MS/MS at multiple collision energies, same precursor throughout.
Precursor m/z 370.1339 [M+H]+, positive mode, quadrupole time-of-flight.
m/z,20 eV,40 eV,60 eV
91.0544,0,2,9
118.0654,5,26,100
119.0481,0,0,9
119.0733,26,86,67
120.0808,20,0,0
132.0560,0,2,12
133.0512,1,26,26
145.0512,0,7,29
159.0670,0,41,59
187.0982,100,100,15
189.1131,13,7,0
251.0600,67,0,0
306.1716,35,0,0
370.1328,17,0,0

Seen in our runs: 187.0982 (C10H11N4+) tops the low-energy scan, 118.0654 (C8H8N+) tops the high-energy scan.
FRAGMENTS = 251.0600 C10H11N4O2S+, 189.1131 C10H13N4+, 187.0982 C10H11N4+, 159.0670 C8H7N4+, 145.0512 C7H5N4+, 133.0512 C6H5N4+, 132.0560 C7H6N3+, 120.0808 C8H10N+
FORMULA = C18H19N5O2S
NAME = 6-[3-(2,3-dihydro-1H-indole-1-sulfonyl)piperidin-1-yl]pyridazine-3-carbonitrile
SMILES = N#Cc1ccc(N2CCCC(S(=O)(=O)N3CCc4ccccc43)C2)nn1
